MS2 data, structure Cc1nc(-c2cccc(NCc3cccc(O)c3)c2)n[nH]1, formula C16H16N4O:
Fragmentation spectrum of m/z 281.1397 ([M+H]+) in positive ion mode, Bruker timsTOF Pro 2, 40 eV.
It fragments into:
77.039:15[C6H5+] 79.054:8[C6H7+] 107.050:100[C7H7O+] 133.064:4 147.080:33 174.091:40 187.099:8[C10H11N4+]
Ion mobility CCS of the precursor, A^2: 164.1
